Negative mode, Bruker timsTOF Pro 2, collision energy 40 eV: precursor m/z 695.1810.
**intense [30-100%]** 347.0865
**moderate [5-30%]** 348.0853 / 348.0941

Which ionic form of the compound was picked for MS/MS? [2M-H]-. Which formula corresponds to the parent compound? C17H17FN2O3S.
